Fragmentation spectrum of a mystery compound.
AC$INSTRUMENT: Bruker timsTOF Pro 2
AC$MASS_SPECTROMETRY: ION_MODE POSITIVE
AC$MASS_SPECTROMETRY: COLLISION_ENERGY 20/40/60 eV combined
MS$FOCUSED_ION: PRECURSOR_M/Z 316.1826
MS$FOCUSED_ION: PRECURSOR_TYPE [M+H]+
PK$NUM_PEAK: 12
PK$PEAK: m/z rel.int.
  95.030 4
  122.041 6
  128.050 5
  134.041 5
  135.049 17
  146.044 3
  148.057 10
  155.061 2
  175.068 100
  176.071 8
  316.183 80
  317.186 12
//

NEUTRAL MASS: 315.1747
PRECURSOR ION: C18H23FN3O+
FRAGMENTS: 175.068 C10H8FN2+, 95.030 C6H4F+
FORMULA: C18H22FN3O
RDBE: 9
GROUPS: tertiary amine; benzene ring; piperidine; pyrazole; aryl fluoride
SMILES: Fc1ccccc1-n1ccc(CN2CCCC3(CCOC3)C2)n1
